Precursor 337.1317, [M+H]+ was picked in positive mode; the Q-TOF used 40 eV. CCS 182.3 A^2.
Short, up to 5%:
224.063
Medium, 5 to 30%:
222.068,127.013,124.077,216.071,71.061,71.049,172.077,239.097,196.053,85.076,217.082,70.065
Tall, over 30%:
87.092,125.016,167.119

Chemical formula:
C17H21ClN2O3
Which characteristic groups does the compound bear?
amide, alcohol, benzene ring, piperazine, aryl chloride
Connectivity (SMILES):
O=C(Cc1ccc(Cl)cc1)N1CCN(C(=O)C2(O)CCC2)CC1
